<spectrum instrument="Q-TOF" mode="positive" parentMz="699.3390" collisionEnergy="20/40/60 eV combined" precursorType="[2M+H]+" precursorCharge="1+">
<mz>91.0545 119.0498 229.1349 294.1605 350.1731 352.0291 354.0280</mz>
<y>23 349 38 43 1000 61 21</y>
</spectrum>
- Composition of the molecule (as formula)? C18H19N7O
- Top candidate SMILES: Cc1ccccc1C(=O)N1CC2CC(Nc3ccc4nnnn4n3)C2C1
